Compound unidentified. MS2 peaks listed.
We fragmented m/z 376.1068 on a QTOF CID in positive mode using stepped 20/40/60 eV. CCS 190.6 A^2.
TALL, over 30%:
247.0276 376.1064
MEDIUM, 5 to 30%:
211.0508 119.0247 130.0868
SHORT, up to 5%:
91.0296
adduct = [M+H]+
neutral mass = 375.0986
precursor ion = C18H19ClN3O4+
formula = C18H18ClN3O4
rdbe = 11
smiles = O=C(O)C1CCN(C(=O)Nc2ccnc(Oc3ccccc3Cl)c2)CC1
